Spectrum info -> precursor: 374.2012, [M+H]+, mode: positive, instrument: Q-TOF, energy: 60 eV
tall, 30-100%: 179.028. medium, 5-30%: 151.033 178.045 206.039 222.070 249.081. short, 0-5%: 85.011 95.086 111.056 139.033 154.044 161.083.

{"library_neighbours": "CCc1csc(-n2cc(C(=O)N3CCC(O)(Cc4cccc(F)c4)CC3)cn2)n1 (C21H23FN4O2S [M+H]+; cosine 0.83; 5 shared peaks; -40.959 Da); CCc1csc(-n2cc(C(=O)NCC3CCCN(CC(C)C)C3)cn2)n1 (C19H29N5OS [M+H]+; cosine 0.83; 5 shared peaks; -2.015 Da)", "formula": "C19H27N5OS", "fragments": "249.081 C11H13N4OS+; 206.039 C9H8N3OS+; 178.045 C8H8N3S+", "smiles": "CCc1csc(-n2cc(C(=O)N3CCN(C)CC34CCCCC4)cn2)n1", "name": "1-[1-(4-ethyl-1,3-thiazol-2-yl)-1H-pyrazole-4-carbonyl]-4-methyl-1,4-diazaspiro[5.5]undecane"}
